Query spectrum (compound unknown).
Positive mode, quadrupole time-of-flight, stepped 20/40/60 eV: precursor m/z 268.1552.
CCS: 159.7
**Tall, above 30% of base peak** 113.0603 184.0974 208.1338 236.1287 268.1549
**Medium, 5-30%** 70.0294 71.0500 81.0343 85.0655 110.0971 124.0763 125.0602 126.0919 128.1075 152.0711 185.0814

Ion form [M+H]+; neutral M computed as 268.1552 - 1.0073 = 267.1479.
The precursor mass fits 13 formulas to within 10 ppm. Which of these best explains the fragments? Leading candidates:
C7H21N7O2S +0.7 ppm, 81%
C14H21NO4 +3.2 ppm, 100%
C8H22N5O3P +7.1 ppm, 81%
C7H18FN7O3 +9.0 ppm, 64%
Given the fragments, C14H21NO4 is the most plausible formula (+3.2 ppm; RDBE 5).
MS2 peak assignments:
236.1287 C13H18NO3+, loss of methanol (CH4O)
208.1338 C12H18NO2+, loss of C2H4O2
185.0814 C9H13O4+, loss of C5H9N
184.0974 C9H14NO3+, loss of C5H8O
152.0711 C8H10NO2+, loss of C6H12O2
128.1075 C7H14NO+, loss of C7H8O3
124.0763 C7H10NO+, loss of C7H12O3
113.0603 C6H9O2+, loss of C8H13NO2
81.0343 C5H5O+, loss of C9H17NO3
Substructures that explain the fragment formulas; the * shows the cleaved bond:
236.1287 *C(=O)C1CCC1C(=O)N1CCOCC2(CC2)C1
208.1338 *C1CCC1C(=O)N1CCOCC2(CC2)C1
152.0711 *C(=O)N1CCOCC2(CC2)C1
128.1075 *N1CCOCC2(CC2)C1
All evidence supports C14H21NO4 with the connectivity COC(=O)C1CCC1C(=O)N1CCOCC2(CC2)C1.
